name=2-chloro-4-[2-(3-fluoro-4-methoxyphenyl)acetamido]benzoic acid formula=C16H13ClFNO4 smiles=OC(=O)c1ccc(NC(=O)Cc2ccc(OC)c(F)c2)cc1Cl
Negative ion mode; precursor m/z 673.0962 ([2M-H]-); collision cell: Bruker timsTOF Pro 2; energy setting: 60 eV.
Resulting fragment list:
124.033	100
151.992	35
170.003	8
195.981	49	C8H3ClNO3-
256.078	17	C15H11FNO2-
CCS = 251.0
